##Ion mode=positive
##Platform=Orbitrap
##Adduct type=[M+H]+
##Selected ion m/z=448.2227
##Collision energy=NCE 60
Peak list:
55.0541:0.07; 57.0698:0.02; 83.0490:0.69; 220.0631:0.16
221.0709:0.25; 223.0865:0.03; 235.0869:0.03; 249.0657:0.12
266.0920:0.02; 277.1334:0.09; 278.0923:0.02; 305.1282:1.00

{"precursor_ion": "C26H30N3O4+", "fragments": "305.1282 C19H17N2O2+; 249.0657 C15H9N2O2+; 221.0709 C14H9N2O+; 220.0631 C14H8N2O+; 83.0490 C5H7O+", "formula": "C26H29N3O4", "class": "Organoheterocyclic compounds / Piperidines", "groups": "amide; benzene ring; piperidine", "name": "3-(4-{1,4-DIOXA-8-AZASPIRO[4.5]DECANE-8-CARBONYL}PHENYL)-1-(2-METHYLPROPYL)-1,2-DIHYDROQUINOXALIN-2-ONE", "smiles": "CC(C)Cn1c(=O)c(-c2ccc(C(=O)N3CCC4(CC3)OCCO4)cc2)nc2ccccc21"}
